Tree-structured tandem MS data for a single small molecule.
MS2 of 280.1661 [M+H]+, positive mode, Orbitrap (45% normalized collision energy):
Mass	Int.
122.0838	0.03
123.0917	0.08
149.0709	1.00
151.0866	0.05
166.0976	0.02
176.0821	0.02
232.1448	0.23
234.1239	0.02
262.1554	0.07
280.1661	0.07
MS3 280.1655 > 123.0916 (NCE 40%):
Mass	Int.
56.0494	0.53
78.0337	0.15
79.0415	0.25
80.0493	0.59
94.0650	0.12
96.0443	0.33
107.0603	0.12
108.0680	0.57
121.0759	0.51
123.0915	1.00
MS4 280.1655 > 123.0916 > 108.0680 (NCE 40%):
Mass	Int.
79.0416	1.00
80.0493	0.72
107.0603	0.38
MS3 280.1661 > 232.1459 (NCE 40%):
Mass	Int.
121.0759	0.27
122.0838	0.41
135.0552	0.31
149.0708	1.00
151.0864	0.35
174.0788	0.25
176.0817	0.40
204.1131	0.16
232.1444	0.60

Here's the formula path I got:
C14H22N3O3+ -(C7H11NO3)-> C7H11N2+ -(CH3)-> C6H8N2+
C14H22N3O3+ -(CH4O2)-> C13H18N3O+
{"formula": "C14H21N3O3", "smiles": "CN(C)c1ccc(C(=O)NCC2(O)CCOCC2)cn1"}
